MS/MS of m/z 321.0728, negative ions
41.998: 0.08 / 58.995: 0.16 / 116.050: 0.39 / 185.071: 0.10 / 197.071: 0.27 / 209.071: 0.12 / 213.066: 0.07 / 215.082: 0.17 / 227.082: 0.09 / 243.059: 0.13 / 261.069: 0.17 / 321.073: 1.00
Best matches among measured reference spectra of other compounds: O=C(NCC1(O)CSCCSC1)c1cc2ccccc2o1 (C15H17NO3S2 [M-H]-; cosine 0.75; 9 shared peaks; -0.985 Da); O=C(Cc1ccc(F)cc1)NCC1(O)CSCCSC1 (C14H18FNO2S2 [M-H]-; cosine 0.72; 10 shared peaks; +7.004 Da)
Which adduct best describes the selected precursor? [M-H]-
Formula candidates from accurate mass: C12H22ClF3S2 (-0.9 ppm), C23H11FO (+2.1 ppm), C15H18N2O2S2 (-2.8 ppm); 42 CHNOPSFCl formulas within 5 ppm
Assigned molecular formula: C15H18N2O2S2
What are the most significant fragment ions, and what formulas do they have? 261.069 C13H13N2O2S-; 215.082 C12H11N2O2-; 197.071 C12H9N2O-; 116.050 C8H6N-; 58.995 C2H3S-
Informative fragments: 41.998 = cyanate
Please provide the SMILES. O=C(NCC1(O)CSCCSC1)c1cc2ccccc2[nH]1
Instrument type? Orbitrap ID-X
Energy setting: NCE 20/45/60 merged
